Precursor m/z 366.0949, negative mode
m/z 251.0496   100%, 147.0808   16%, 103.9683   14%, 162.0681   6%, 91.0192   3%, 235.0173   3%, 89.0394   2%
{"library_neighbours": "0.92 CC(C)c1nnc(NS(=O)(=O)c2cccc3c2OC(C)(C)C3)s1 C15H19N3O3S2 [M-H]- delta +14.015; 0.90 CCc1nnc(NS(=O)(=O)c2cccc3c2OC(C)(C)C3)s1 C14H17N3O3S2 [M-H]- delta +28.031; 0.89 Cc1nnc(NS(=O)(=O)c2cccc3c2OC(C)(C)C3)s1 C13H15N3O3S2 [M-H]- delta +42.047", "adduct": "[M-H]-", "neutral_mass": "367.1024", "formula": "C16H21N3O3S2", "precursor_ion": "C16H20N3O3S2-", "smiles": "c1cc2c(c(S(=O)(=O)Nc3nnc(C(C)(C)C)s3)c1)OC(C)(C)C2", "instrument": "Bruker timsTOF Pro 2", "collision_energy": "60 eV", "ccs": "184.7"}
